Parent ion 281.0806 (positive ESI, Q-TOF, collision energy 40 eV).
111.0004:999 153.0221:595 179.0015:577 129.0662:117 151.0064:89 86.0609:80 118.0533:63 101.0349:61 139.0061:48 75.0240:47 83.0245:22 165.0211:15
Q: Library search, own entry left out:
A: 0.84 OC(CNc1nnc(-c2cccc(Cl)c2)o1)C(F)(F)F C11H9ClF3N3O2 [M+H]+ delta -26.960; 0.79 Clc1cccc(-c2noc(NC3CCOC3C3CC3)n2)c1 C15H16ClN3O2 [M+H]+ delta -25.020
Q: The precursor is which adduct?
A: [M+H]+
Q: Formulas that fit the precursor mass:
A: C12H13ClN4O2 (+2.2 ppm), C6H13F4N4O2P (+7.5 ppm), C10H17O7P (+7.6 ppm); 45 CHNOPSFCl formulas within 10 ppm
Q: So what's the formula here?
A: C12H13ClN4O2
Q: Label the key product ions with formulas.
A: 179.0015 C8H4ClN2O+, 153.0221 C7H6ClN2+, 111.0004 C6H4Cl+
Q: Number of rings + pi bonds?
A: 8
Q: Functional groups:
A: amide, benzene ring, aryl chloride
Q: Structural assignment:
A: CCNC(=O)CNc1nc(-c2cccc(Cl)c2)no1
Q: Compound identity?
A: 2-{[3-(3-chlorophenyl)-1,2,4-oxadiazol-5-yl]amino}-N-ethylacetamide
